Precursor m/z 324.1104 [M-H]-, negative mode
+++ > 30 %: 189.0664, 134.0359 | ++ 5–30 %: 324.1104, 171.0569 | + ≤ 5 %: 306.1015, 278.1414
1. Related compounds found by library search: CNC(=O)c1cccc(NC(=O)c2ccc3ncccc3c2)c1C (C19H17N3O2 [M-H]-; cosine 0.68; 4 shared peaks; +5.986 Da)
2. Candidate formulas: C16H15N5O3 (+0.6 ppm), C8H19F4N5O2S (-5.8 ppm), C13H19N5O3S (-9.8 ppm); 44 CHNOPSFCl formulas within 10 ppm
3. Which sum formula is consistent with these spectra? C16H15N5O3
4. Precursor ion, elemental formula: C16H14N5O3-
5. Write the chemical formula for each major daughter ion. 189.0664 C10H9N2O2-; 171.0569 C10H7N2O-; 134.0359 C6H4N3O-
6. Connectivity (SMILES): O=C(CCn1nc2ccccn2c1=O)Nc1ccccc1C(N)=O
7. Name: 2-(3-{3-oxo-2H,3H-[1,2,4]triazolo[4,3-a]pyridin-2-yl}propanamido)benzamide
8. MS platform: Bruker timsTOF Pro 2
9. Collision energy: 20 eV
10. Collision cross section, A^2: 175.4
